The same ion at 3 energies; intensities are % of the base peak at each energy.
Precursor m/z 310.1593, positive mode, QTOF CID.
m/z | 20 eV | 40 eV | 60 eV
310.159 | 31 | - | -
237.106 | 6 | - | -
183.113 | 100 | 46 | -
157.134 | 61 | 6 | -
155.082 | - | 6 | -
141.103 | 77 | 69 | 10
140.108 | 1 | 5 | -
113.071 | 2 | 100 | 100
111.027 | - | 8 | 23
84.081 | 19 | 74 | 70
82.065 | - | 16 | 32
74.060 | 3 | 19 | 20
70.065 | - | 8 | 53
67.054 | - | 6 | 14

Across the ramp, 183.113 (C9H15N2O2+) is the base peak at the low end and 113.071 (C5H9N2O+) at the high end.
The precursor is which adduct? [M+H]+
Base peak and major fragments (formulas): 183.113 C9H15N2O2+, 157.134 C8H17N2O+, 141.103 C7H13N2O+, 113.071 C5H9N2O+, 111.027 C6H7S+, 84.081 C5H10N+, 82.065 C5H8N+, 74.060 C3H8NO+
Write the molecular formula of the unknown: C15H23N3O2S
Write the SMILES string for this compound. C(=O)(NCCc1ccsc1)N1CCC(N(C)C(C)=O)CC1
Compound: 4-(N-methylacetamido)-N-[2-(thiophen-3-yl)ethyl]piperidine-1-carboxamide
